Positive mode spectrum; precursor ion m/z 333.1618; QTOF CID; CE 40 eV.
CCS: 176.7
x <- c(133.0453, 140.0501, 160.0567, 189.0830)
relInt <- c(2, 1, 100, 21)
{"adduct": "[M+H]+", "neutral_mass": "332.1536", "candidate_formulas": "C18H21FN2O3 (+2.7 ppm), C8H19F3N8O3 (+3.9 ppm), C18H21F5 (-5.5 ppm), C11H24N8S2 (-6.1 ppm); 53 CHNOPSFCl formulas within 10 ppm", "formula": "C18H21FN2O3", "smiles": "COC(=O)C1(CNCc2cc(F)cc3cccnc23)CCOCC1"}
